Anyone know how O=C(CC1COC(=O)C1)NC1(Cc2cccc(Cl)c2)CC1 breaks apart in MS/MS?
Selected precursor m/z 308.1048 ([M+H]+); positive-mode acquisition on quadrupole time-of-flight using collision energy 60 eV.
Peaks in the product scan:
#1 81.0343 <34> = C5H5O+
#2 89.0394 <108> = C7H5+
#3 91.0549 <41> = C7H7+
#4 102.0463 <59> = C8H6+
#5 109.0288 <35> = C6H5O2+
#6 115.0549 <351> = C9H7+
#7 118.0666 <77> = C8H8N+
#8 125.0161 <999> = C7H6Cl+
#9 127.0555 <119> = C10H7+
#10 128.0622 <369> = C10H8+
#11 129.0703 <477> = C10H9+
#12 138.0119 <39>
#13 140.0279 <57>
#14 152.0252 <25> = C8H7ClN+
#15 153.0338 <73> = C11H5O+
#16 182.0765 <31>
CCS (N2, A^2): 167.4
